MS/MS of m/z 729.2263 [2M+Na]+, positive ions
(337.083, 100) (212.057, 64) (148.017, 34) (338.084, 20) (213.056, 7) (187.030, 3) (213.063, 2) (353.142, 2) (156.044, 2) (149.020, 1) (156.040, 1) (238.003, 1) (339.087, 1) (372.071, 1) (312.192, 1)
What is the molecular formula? C19H16FN3O3
Major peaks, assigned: 148.017 C6H4FNNaO+
Double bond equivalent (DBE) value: 13
What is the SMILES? C#CCOc1ccc(F)cc1NCc1nnc(-c2ccccc2OC)o1
Instrument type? Bruker timsTOF Pro 2
Energy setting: 60 eV
CCS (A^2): 258.3
